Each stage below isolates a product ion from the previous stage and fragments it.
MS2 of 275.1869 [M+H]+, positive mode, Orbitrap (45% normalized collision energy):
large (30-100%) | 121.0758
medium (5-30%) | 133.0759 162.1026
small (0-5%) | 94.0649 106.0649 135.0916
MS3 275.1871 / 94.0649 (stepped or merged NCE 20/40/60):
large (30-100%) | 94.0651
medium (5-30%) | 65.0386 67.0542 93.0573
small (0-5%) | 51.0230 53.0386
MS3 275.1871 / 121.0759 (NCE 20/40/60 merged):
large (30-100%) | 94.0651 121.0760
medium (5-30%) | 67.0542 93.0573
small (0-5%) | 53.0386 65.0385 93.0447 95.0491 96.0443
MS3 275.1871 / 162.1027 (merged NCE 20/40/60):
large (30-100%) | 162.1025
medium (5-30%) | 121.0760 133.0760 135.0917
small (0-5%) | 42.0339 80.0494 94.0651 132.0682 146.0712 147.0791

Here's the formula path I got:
C15H23N4O+, minus C9H15N3O gives C6H8N+
C15H23N4O+, minus C8H14N2O gives C7H9N2+
C15H23N4O+, minus C6H11NO gives C9H12N3+
- Formula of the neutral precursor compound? C15H22N4O
- Deduced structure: Nc1ccnc2c1CN(CC(=O)NCC1CCC1)CC2
